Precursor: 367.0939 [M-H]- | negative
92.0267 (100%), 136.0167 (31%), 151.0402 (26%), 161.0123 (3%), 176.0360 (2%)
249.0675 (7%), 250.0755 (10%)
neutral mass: 368.1008
candidate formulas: C19H16N2O6 (+0.9 ppm), C12H22ClFN6S2 (-2.2 ppm), C14H17ClN6O4 (+3.2 ppm), C18H11F3N6 (+3.9 ppm), C11H21ClN6O4S (-5.9 ppm); 139 CHNOPSFCl formulas within 10 ppm
formula: C19H16N2O6
groups: ester; amide; imide; methoxy; benzene ring
smiles: COC(=O)c1ccc(OCC(=O)Nc2ccc3c(c2)C(=O)N(C)C3=O)cc1
name: methyl 4-{[(2-methyl-1,3-dioxo-2,3-dihydro-1H-isoindol-5-yl)carbamoyl]methoxy}benzoate
instrument: Bruker timsTOF Pro 2
collision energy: 60 eV
ccs: 194.4
